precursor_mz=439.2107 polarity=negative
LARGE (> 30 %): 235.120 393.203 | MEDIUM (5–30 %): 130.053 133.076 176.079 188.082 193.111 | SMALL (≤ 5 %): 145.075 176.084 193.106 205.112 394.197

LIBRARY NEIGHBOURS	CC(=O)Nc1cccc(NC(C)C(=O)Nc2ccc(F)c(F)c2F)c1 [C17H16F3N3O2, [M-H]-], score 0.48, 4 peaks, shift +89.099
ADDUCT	[M+HCOO]-
NEUTRAL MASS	394.2117
CANDIDATE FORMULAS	C13H28ClFN10O (+1.2 ppm), C21H26N6O2 (+2.0 ppm), C17H32ClFN4O3 (-5.6 ppm), C21H28F6 (+7.6 ppm), C26H26N4 (-8.2 ppm); 66 CHNOPSFCl formulas within 10 ppm
FORMULA	C21H26N6O2
PRECURSOR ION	C22H27N6O4-
SMILES	O=C(NCCc1nc2ccccc2n1C)c1cnn2c1CC(CNC(C)=O)CC2
INSTRUMENT	Bruker timsTOF Pro 2
COLLISION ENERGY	stepped 20/40/60 eV
CCS	208.4
